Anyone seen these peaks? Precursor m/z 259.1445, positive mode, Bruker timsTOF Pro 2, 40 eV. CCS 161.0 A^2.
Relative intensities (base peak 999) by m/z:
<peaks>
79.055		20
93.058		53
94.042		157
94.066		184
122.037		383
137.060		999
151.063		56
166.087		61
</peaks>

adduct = [M+H]+
neutral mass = 258.1368
candidate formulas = C6H20FN6O2P (+1.1 ppm), C15H18N2O2 (+1.5 ppm), C14H23ClO2 (-5.6 ppm), C10H18F4N2O (+6.6 ppm), C9H20F2N2O4 (-7.3 ppm); 13 CHNOPSFCl formulas within 10 ppm
formula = C15H18N2O2
precursor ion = C15H19N2O2+
fragments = 137.060 C8H9O2+; 122.037 C7H6O2+; 94.066 C6H8N+
groups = phenol, methoxy, tertiary amine, benzene ring, pyridine
smiles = COc1ccc(CN(C)Cc2cccnc2)cc1O
